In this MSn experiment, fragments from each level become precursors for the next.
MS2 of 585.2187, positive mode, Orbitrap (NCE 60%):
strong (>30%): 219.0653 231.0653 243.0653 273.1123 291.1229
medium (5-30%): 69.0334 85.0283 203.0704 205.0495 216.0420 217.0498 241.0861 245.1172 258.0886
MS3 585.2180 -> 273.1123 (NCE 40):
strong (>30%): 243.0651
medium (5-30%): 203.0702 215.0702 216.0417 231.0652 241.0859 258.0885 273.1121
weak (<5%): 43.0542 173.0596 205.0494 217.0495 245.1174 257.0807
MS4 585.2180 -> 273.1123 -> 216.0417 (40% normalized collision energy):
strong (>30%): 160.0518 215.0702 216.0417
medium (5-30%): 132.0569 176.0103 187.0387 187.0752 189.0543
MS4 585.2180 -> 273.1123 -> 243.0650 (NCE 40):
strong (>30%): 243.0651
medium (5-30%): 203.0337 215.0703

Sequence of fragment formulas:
C27H37O14+ -(C11H20O10)-> C16H17O4+ -(C4H9)-> C12H8O4+
C27H37O14+ -(C11H20O10)-> C16H17O4+ -(C2H6)-> C14H11O4+
Q: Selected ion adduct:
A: [M+H]+
Q: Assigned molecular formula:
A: C27H36O14
Q: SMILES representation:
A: COc1c2c(cc3oc(C)cc(=O)c13)OC(C(C)(C)OC1OC(COC3OCC(O)(CO)C3O)C(O)C(O)C1O)C2
